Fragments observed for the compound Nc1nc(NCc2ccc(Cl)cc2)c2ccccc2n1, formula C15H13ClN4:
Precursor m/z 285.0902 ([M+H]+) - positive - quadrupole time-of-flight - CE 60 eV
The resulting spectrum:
m/z 89.0393 I 31 C7H5+
m/z 90.0467 I 11 C7H6+
m/z 99.0002 I 19
m/z 125.0160 I 100 C7H6Cl+
CCS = 169.8
